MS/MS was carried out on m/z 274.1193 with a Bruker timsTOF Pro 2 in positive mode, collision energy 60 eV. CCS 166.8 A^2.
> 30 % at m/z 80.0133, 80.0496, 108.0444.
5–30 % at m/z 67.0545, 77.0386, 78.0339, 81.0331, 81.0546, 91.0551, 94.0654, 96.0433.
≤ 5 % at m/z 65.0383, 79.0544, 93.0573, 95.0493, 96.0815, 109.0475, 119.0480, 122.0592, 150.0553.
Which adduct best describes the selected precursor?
[M+H]+
Exact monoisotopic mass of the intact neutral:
273.1113
Give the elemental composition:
C14H15N3O3
Formula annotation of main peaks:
108.0444 C6H6NO+; 94.0654 C6H8N+; 80.0496 C5H6N+; 80.0133 C4H2NO+; 77.0386 C6H5+
Identify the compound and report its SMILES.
O=C(NCc1ncccc1O)c1onc2c1CCCC2
